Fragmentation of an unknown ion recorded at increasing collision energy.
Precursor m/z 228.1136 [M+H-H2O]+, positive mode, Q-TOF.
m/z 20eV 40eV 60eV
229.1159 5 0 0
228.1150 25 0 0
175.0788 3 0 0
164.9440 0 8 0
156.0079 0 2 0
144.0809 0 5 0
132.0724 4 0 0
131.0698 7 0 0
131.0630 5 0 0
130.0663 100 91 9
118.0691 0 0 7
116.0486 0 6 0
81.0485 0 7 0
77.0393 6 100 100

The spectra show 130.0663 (C9H8N+) as the strongest signal at low energy, with 77.0393 (C6H5+) taking its place at high energy.
1. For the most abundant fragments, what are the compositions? 130.0663 C9H8N+; 77.0393 C6H5+
2. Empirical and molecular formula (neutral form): C13H15N3O2
3. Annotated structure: Cc1noc(CCCC(=O)Nc2ccccc2)n1
